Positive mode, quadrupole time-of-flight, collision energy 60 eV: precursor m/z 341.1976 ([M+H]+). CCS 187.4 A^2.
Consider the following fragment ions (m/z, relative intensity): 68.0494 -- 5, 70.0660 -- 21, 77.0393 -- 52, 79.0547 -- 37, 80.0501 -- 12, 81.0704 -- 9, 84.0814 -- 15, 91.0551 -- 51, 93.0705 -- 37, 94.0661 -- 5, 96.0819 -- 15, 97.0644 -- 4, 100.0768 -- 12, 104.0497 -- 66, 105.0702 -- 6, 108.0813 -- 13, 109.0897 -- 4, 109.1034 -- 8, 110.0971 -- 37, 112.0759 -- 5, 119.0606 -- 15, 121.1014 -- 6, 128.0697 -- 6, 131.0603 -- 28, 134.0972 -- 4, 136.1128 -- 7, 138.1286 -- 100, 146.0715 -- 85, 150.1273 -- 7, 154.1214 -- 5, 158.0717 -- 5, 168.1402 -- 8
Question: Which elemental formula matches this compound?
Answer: C19H24N4O2
Question: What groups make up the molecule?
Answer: amide, alcohol, benzene ring, pyrrolidine
Question: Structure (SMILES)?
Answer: O=C(Cn1cnc(-c2ccccc2)n1)N1CCCC1C1CCCC1O
